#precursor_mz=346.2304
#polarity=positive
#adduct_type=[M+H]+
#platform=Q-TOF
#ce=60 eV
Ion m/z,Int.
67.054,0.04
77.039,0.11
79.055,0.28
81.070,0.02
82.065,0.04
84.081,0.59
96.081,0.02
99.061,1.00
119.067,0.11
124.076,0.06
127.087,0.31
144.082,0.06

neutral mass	345.2228
formula	C17H29F2N3O2
fragments	144.082 C7H11FNO+; 127.087 C6H11N2O+; 124.076 C7H10NO+; 119.067 C6H9F2+; 99.061 C6H8F+; 84.081 C5H10N+; 79.055 C6H7+; 77.039 C6H5+
diagnostic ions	84.081 = tetrahydropyridinium (piperidine type)
groups	amide, urea, piperidine
smiles	CC(C)(C)NC(=O)N1CCC(NC(=O)C2CCC(F)(F)CC2)CC1
